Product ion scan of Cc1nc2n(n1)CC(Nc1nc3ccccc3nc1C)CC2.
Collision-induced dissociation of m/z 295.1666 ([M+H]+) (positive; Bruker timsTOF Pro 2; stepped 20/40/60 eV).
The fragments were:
78.0342 4
95.0605 3
102.0341 7
110.0718 4
134.0723 3
136.0874 35
143.0609 17
157.0765 6
160.0874 6
171.0899 4
172.0895 2
184.0875 16
196.0884 3
197.0950 3
198.1031 9
212.1178 2
226.1337 3
295.1671 100
Ion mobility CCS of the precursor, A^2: 172.9
